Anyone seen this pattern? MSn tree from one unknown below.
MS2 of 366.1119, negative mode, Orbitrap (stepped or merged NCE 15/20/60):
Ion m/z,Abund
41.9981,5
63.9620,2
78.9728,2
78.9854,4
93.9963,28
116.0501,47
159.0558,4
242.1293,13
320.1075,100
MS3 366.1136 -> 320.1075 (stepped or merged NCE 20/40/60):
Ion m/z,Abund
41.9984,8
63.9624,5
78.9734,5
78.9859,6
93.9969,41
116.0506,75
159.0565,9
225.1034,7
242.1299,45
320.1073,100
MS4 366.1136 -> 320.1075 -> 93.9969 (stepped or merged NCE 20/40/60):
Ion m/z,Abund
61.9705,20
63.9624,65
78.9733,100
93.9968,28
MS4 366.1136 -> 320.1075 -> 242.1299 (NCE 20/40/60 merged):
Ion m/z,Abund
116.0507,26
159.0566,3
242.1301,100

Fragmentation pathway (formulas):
C16H20N3O5S- -(CH2O2)-> C15H18N3O3S- -(C14H14N2O)-> CH4NO2S-
C16H20N3O5S- -(CH2O2)-> C15H18N3O3S- -(CH2O2S)-> C14H16N3O-
Question: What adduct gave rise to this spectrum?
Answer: [M+HCOO]-
Question: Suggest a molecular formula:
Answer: C15H19N3O3S
Question: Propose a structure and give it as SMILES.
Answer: CS(=O)(=O)N1CCCC(NC(=O)c2cc3ccccc3[nH]2)C1
